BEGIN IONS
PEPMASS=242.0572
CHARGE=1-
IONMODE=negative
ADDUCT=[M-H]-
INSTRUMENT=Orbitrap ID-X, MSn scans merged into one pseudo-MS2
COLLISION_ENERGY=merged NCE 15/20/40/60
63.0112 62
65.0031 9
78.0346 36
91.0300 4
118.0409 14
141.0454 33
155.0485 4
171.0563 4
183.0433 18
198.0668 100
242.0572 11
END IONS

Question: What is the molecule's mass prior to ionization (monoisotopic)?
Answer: 243.0644
Question: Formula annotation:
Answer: C12H9N3O3
Question: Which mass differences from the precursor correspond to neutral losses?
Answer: CO2 (carbon dioxide) to 198.0668
Question: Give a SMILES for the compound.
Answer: Cn1c(C(=O)O)cc2c(=O)n3ccccc3nc21
